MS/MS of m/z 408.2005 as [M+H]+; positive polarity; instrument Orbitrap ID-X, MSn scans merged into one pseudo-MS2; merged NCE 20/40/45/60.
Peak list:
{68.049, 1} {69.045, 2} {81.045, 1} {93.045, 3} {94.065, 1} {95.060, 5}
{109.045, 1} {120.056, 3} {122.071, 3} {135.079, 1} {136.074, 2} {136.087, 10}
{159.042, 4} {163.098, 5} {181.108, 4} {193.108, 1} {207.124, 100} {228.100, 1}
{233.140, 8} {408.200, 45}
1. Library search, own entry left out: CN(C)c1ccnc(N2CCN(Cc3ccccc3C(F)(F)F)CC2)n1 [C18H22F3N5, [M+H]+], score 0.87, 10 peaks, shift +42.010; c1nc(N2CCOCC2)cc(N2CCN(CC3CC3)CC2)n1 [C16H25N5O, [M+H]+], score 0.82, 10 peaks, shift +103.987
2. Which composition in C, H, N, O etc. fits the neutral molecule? C20H24F3N5O
3. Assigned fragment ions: 233.140 C12H17N4O+; 207.124 C10H15N4O+; 163.098 C8H11N4+; 136.087 C7H10N3+; 95.060 C5H7N2+
4. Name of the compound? 4-[2-(4-{[3-(trifluoromethyl)phenyl]methyl}piperazin-1-yl)pyrimidin-4-yl]morpholine
5. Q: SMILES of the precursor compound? c1ccc(CN2CCN(c3nccc(N4CCOCC4)n3)CC2)cc1C(F)(F)F
